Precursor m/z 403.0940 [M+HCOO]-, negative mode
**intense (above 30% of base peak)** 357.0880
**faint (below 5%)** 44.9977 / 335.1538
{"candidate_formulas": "C16H17F3N2O2S (-1.4 ppm), C19H16F2N2OS (+1.8 ppm), C19H19O5P (-3.4 ppm), C11H20F2N4O3S2 (+3.7 ppm); 62 CHNOPSFCl formulas within 5 ppm", "formula": "C16H17F3N2O2S", "fragments": "357.0880 C16H16F3N2O2S-", "smiles": "O=C(NCCC(CCO)c1cccs1)c1ccc(C(F)(F)F)nc1", "instrument": "Orbitrap ID-X", "collision_energy": "NCE 20%"}
